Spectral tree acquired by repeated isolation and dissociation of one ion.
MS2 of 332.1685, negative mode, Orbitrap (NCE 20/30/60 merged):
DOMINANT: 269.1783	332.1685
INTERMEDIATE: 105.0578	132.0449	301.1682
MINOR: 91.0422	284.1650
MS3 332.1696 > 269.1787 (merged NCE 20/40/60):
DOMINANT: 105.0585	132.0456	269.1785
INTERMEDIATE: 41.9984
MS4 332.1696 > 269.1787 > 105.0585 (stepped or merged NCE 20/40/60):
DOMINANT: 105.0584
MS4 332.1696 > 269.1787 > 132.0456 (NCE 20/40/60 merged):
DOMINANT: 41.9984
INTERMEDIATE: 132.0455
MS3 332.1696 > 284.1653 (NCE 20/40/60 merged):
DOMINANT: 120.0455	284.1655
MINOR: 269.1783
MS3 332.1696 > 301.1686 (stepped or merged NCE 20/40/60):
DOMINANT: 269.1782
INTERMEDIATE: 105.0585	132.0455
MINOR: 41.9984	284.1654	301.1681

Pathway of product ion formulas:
C19H26NO2S- -(CH3OS)-> C18H23NO- -(C11H16O)-> C7H7N-
C19H26NO2S- -(CH3OS)-> C18H23NO- -(C10H17)-> C8H6NO-
C19H26NO2S- -(CH4S)-> C18H22NO2-
Question: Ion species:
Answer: [M-H]-
Question: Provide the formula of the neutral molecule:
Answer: C19H27NO2S
Question: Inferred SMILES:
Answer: C[S+]([O-])Cc1cccc(NC(=O)C2CCC3CCCCC3C2)c1
